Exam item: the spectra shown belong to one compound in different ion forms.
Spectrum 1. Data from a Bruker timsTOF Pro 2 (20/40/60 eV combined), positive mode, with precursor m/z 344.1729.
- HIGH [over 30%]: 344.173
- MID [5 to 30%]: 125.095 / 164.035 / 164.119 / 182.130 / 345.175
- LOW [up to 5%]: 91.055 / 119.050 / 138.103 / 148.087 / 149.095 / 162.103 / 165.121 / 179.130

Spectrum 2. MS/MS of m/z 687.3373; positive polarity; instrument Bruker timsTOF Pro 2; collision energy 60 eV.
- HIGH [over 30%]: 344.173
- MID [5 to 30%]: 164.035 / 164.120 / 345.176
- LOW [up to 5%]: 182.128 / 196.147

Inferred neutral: 343.1656 from 344.1729 as [M+H]+, 343.1650 from 687.3373 as [2M+H]+
{"formula": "C17H21N5O3", "fragments": "from the [2M+H]+ precursor, 344.173 C17H22N5O3+; 164.035 C8H6NO3+", "smiles": "C1C(NC(=O)c2c(C)cccc2[N+](=O)[O-])CCc2nnc(C(C)C)n21", "name": "2-methyl-6-nitro-N-[3-(propan-2-yl)-5H,6H,7H,8H-[1,2,4]triazolo[4,3-a]pyridin-6-yl]benzamide"}
